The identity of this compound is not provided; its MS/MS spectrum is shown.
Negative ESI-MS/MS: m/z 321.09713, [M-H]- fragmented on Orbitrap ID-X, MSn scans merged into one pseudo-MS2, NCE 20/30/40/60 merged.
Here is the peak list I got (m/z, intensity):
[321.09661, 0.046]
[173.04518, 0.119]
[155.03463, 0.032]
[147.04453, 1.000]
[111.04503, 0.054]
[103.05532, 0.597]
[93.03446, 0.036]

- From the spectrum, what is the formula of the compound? C16H18O7
- Annotation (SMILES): O=C(C=Cc1ccccc1)OC1CC(O)(C(=O)O)CC(O)C1O
- Which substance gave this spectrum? 5-O-Cinnamoylquinic acid
